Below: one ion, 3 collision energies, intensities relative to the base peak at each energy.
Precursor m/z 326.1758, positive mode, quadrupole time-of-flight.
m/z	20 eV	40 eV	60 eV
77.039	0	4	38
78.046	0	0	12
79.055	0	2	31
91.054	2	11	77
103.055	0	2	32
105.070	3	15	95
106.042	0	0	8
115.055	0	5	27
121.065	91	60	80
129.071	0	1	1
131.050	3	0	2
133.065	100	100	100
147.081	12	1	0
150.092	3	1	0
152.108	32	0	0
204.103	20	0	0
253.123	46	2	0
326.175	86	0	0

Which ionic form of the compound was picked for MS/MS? [M+H]+. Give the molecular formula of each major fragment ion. 204.103 C12H14NO2+; 152.108 C9H14NO+; 147.081 C10H11O+; 133.065 C9H9O+; 121.065 C8H9O+; 115.055 C9H7+; 105.070 C8H9+; 103.055 C8H7+. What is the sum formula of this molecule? C20H23NO3. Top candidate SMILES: COc1cccc(CN(C)C(=O)CC2OCCc3ccccc32)c1. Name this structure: 2-(3,4-dihydro-1H-2-benzopyran-1-yl)-N-[(3-methoxyphenyl)methyl]-N-methylacetamide.
